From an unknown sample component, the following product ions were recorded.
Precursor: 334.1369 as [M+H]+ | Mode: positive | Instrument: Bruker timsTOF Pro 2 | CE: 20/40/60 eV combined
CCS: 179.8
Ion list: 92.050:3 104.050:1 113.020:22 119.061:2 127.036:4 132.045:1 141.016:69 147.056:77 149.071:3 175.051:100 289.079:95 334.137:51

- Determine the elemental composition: C17H17F2N3O2
- What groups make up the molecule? amide, tertiary amine, benzene ring, aryl fluoride
- Connectivity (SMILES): C(c1ccc(C(N)=O)cc1NC(=O)c1cc(F)ccc1F)N(C)C
- Record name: 3-(2,5-difluorobenzamido)-4-[(dimethylamino)methyl]benzamide
